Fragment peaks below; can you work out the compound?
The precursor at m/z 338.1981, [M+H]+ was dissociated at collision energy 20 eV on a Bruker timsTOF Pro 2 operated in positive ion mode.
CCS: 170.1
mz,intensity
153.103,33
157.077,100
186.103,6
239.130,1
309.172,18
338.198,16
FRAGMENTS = 309.172 C18H21N4O+; 157.077 C10H9N2+; 153.103 C8H13N2O+
FORMULA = C19H23N5O
RDBE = 11
SMILES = Cn1nccc1C1OCCC1CNCc1ccc(-n2cccn2)cc1
NAME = {[(2R,3S)-2-(1-methyl-1H-pyrazol-5-yl)oxolan-3-yl]methyl}({[4-(1H-pyrazol-1-yl)phenyl]methyl})amine
